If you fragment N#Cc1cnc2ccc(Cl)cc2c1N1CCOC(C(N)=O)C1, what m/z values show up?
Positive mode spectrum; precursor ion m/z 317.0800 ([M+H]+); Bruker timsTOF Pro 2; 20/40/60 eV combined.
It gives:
M/Z	intensity
317.081	1.000
272.059	0.098
230.049	0.197
218.035	0.070
217.041	0.106
216.033	0.138
205.030	0.105
204.033	0.091
203.037	0.212
202.030	0.080
195.079	0.068
194.072	0.100
189.022	0.058
168.068	0.173
140.050	0.056
Collision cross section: 168.3
